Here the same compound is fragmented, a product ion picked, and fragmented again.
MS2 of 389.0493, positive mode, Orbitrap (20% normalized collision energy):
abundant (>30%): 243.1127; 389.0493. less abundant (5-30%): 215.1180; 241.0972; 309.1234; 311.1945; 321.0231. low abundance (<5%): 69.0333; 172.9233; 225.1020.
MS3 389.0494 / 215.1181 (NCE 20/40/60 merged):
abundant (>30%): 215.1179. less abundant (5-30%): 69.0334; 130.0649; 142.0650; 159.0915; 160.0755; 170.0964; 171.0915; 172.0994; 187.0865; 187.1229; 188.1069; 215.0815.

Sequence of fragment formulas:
C18H18BrN2O3+, minus C5H3BrO2 gives C13H15N2O+
Precursor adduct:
[M+H]+
Candidate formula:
C18H17BrN2O3
Annotation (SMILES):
c1cc(NC(=O)c2ccc(Br)o2)cc2c1CCCN2C(=O)C1CC1
